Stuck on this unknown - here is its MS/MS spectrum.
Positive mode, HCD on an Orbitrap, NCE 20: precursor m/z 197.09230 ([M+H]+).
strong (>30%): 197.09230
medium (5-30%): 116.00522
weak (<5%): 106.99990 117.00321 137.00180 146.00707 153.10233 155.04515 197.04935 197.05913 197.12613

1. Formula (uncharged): C9H12N2O3
2. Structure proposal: Cn1c(C(=O)O)c2n(c1=O)CCCC2
